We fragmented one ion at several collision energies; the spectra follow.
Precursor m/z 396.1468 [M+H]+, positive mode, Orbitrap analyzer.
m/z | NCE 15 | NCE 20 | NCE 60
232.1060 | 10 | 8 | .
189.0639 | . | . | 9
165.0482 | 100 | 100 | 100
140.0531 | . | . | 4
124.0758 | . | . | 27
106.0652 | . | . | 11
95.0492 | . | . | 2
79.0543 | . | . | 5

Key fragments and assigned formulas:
232.1060 C10H13F3N3+; 165.0482 C8H9N2S+; 106.0652 C7H8N+
Empirical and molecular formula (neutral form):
C18H20F3N5S
Based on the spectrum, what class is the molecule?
Piperazines
SMILES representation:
Cc1cc(C)nc(NC(=S)N2CCN(c3ccc(C(F)(F)F)cn3)CC2)c1
